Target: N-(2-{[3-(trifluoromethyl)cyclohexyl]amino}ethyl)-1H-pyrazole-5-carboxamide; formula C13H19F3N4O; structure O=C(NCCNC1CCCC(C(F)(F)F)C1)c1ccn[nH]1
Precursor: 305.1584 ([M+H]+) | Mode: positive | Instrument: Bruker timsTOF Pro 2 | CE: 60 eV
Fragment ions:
94.0409:999; 95.0256:875 C4H3N2O+; 138.0670:196 C6H8N3O+; 109.0459:23; 111.0616:22
CCS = 169.0
